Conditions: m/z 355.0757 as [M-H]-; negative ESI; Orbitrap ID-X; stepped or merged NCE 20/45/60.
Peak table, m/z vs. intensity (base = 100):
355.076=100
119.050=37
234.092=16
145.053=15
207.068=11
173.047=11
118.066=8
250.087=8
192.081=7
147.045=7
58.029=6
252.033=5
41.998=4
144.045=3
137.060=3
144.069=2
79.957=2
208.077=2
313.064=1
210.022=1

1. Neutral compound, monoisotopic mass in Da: 356.0831
2. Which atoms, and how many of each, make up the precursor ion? C18H15N2O4S-
3. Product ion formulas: 234.092 C16H12NO-; 192.081 C14H10N-; 145.053 C9H7NO-; 118.066 C8H8N-; 58.029 C2H4NO-; 41.998 CNO-
4. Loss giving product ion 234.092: C2H3NO3S
5. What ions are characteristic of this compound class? 41.998 = cyanate
6. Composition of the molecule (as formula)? C18H16N2O4S
7. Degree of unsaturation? 12
8. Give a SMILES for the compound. CC(=O)NS(=O)(=O)c1ccc(-c2c(-c3ccccc3)noc2C)cc1
